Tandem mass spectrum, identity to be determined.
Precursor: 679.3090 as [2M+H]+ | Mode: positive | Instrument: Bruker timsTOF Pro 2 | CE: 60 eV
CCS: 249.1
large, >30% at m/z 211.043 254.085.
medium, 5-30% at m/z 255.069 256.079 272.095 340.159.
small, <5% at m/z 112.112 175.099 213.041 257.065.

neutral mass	339.1504
formula	C17H25NO4S
smiles	CCc1ccc(C(=O)N2CCOCC2(C)CC)cc1S(C)(=O)=O
